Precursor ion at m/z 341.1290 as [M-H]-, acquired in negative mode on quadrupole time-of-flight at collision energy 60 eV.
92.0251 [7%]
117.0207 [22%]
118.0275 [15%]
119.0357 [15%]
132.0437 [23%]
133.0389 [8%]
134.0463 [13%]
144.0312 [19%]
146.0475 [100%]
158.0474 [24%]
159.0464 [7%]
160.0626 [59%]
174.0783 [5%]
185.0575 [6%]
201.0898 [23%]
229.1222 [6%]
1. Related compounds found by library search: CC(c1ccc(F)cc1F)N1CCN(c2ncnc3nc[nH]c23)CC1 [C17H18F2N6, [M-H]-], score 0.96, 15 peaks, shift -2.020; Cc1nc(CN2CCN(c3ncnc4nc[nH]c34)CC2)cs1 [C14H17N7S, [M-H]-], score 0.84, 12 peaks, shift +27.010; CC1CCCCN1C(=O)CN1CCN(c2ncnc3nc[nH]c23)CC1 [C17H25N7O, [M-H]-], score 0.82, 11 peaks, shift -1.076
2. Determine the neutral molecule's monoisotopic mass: 342.1360
3. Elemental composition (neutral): C17H19ClN6
4. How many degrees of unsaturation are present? 11
5. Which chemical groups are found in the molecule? tertiary amine, benzene ring, piperazine, imidazole, pyrimidine, aryl chloride
6. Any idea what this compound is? 6-{4-[1-(2-chlorophenyl)ethyl]piperazin-1-yl}-7H-purine
7. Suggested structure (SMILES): CC(c1ccccc1Cl)N1CCN(c2ncnc3nc[nH]c23)CC1
